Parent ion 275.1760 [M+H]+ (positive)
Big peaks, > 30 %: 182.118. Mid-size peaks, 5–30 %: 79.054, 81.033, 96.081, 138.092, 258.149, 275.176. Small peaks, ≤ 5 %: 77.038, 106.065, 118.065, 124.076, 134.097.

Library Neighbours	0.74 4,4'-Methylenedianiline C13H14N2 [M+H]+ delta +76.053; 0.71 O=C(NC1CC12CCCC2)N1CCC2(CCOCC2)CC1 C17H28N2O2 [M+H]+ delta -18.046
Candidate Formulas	C16H22N2O2 (+2.2 ppm), C14H27O3P (-3.9 ppm), C11H23ClN6 (+5.3 ppm); 8 CHNOPSFCl formulas within 10 ppm
Formula	C16H22N2O2
Fragments	258.149 C16H20NO2+, 182.118 C10H16NO2+, 138.092 C8H12NO+, 134.097 C9H12N+, 96.081 C6H10N+, 81.033 C5H5O+, 79.054 C6H7+, 77.038 C6H5+
Diagnostic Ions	77.038 = phenyl
Smiles	C(=O)(NC(C)CNc1ccccc1)C1CC2CCC1O2
Instrument	Bruker timsTOF Pro 2
Collision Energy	stepped 20/40/60 eV
Ccs	167.7
